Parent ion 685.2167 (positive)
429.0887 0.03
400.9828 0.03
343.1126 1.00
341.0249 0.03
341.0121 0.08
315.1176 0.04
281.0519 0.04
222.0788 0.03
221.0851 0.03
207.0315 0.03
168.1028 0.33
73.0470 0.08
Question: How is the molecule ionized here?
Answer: [2M+H]+
Question: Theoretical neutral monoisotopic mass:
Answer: 342.1050
Question: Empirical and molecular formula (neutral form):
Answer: C15H19FN2O4S
Question: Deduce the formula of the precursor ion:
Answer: C30H39F2N4O8S2+
Question: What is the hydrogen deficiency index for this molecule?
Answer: 7
Question: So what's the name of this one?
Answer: 3-fluoro-N-[1-(2-oxooxolan-3-yl)piperidin-3-yl]benzene-1-sulfonamide
Question: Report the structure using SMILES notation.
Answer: O=C1OCCC1N1CCCC(NS(=O)(=O)c2cccc(F)c2)C1
Question: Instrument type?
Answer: Bruker timsTOF Pro 2
Question: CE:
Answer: 20/40/60 eV combined
Question: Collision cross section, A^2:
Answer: 241.2
